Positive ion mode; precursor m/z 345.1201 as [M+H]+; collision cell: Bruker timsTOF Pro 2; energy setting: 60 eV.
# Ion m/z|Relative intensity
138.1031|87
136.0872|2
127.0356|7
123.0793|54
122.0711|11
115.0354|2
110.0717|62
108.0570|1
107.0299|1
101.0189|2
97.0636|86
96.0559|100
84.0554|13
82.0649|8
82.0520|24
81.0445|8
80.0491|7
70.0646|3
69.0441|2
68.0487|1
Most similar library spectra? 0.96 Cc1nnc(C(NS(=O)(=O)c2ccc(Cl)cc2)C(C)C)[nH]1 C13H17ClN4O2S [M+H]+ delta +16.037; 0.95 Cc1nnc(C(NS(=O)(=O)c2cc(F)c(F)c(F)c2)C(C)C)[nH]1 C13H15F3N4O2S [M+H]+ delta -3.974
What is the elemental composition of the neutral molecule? C14H18F2N4O2S
Interpreted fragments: 138.1031 C7H12N3+; 127.0356 C7H5F2+; 122.0711 C6H8N3+; 96.0559 C4H6N3+; 84.0554 C3H6N3+; 81.0445 C4H5N2+; 70.0646 C4H8N+
What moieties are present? sulfonamide, benzene ring, aryl fluoride
Identify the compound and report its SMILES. Cc1nnc(C(NS(=O)(=O)c2cc(F)c(C)cc2F)C(C)C)[nH]1
